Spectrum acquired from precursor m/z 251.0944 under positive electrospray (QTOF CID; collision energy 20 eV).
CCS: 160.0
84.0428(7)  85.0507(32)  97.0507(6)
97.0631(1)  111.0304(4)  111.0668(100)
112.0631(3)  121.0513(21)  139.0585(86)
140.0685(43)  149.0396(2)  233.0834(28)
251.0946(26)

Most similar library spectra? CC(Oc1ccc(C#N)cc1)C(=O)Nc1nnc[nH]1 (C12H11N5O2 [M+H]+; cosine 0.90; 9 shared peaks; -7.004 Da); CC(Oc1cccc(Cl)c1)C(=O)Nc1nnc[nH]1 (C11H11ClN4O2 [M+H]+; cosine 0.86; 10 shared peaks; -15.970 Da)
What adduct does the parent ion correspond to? [M+H]+
Formula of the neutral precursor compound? C11H11FN4O2
Q: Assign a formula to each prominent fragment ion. 233.0834 C11H10FN4O+; 111.0668 C4H7N4+; 85.0507 C2H5N4+
Connectivity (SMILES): CC(Oc1cccc(F)c1)C(=O)Nc1nnc[nH]1
